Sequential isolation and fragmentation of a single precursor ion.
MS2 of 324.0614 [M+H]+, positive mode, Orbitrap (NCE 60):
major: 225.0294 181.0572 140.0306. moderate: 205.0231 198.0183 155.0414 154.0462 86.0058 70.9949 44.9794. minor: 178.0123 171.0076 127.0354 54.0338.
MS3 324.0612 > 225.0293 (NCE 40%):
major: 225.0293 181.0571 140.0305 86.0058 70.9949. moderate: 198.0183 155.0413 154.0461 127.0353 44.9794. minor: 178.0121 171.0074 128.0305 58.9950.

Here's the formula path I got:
C14H12F2N3O2S+ -(C4H5NO2)-> C10H7F2N2S+
- What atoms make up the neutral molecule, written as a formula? C14H11F2N3O2S
- Please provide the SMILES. O=C1CCC(=O)N1Cc1csc(Nc2c(F)cccc2F)n1
